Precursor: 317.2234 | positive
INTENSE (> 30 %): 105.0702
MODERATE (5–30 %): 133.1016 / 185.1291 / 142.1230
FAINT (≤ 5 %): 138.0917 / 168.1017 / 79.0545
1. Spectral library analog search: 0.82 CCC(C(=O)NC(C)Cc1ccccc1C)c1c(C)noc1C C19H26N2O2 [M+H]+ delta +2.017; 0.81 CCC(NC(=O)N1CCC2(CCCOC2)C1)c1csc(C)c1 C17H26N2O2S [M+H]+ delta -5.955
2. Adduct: [M+H]+
3. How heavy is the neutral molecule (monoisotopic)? 316.2151
4. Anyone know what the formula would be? C19H28N2O2
5. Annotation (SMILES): CCC(NC(=O)N1CCC2(CCOCC2)C1)c1ccc(C)cc1
6. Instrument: Bruker timsTOF Pro 2
7. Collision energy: 40 eV
8. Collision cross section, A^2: 183.2
